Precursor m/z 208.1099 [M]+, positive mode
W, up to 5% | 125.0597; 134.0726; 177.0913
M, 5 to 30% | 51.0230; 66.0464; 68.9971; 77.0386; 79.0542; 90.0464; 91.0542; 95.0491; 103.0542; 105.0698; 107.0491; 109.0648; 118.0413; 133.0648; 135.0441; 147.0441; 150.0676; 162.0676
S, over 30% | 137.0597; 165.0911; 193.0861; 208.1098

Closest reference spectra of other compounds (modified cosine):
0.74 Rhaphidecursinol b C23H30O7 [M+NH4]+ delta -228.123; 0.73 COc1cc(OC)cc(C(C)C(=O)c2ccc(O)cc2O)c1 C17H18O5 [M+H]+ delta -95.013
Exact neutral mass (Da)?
208.1099
Molecular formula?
C12H16O3
Which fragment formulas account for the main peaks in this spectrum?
193.0861 C11H13O3+; 165.0911 C10H13O2+; 137.0597 C8H9O2+
What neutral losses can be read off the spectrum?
CH3 (a methyl radical) to 193.0861
Chemical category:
Benzenoids > Phenol ethers > Anisoles
Substance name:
alpha-Asarone
Propose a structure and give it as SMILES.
CC=Cc1cc(OC)c(OC)cc1OC
Source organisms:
Acorus calamus, Acorus gramineus, Daucus carota and others
Which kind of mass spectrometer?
Orbitrap ID-X, MSn scans merged into one pseudo-MS2
CE:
NCE 20/30/40/60 merged
